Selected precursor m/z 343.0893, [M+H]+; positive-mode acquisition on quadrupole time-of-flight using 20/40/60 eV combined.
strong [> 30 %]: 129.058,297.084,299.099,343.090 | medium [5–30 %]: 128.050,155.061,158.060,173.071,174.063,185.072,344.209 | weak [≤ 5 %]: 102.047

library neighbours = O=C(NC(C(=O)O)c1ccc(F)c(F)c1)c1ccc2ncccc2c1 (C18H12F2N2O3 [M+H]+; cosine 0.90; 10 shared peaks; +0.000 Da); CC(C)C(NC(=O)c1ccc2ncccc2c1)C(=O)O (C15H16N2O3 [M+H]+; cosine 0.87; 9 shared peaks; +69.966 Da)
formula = C18H12F2N2O3
fragments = 299.099 C17H13F2N2O+; 297.084 C17H11F2N2O+; 129.058 C9H7N+
neutral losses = CO2 (carbon dioxide) to 299.099, CH2O2 (formic acid (or H2O + CO)) to 297.084
groups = carboxylic acid, amide, benzene ring, pyridine, aryl fluoride
smiles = O=C(NC(C(=O)O)c1ccc(F)cc1F)c1ccc2ncccc2c1
